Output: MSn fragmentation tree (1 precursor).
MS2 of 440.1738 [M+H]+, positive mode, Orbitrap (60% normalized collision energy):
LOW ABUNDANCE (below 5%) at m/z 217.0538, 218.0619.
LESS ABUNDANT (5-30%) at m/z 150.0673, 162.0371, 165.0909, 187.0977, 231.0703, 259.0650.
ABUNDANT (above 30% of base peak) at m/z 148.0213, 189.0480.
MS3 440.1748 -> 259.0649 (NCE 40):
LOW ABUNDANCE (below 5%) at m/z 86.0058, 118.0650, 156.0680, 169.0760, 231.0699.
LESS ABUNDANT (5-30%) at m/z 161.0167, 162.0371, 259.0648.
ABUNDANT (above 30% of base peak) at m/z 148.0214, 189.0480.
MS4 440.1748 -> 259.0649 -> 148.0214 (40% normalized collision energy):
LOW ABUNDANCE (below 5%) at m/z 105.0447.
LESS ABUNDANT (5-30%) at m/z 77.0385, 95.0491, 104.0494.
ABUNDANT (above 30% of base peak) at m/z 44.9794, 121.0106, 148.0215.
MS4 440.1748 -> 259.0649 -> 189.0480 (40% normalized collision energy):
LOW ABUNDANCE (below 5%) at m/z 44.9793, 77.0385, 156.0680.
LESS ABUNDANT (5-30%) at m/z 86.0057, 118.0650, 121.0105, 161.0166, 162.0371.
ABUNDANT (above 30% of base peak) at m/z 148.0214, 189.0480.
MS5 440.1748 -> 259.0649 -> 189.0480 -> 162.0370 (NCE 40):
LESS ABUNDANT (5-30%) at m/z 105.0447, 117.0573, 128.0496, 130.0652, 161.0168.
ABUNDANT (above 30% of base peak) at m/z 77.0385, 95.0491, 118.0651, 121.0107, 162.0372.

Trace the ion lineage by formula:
C22H26N5O3S+ -(C10H15NO2)-> C12H11N4OS+
Formula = C22H25N5O3S
Smiles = COc1ccc(CCNC(=O)CSc2nnc3n2CCN3c2ccccc2)cc1OC
